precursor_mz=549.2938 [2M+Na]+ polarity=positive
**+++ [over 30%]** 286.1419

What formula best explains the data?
C15H21NO3
Instrument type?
Bruker timsTOF Pro 2
Which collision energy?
20 eV
CCS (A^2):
227.0
